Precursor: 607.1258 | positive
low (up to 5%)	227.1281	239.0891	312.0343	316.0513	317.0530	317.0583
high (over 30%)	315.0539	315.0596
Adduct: [2M+Na]+
Formula: C14H13FN2O2S
Precursor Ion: C28H26F2N4NaO4S2+
Instrument: Bruker timsTOF Pro 2
Collision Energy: 40 eV
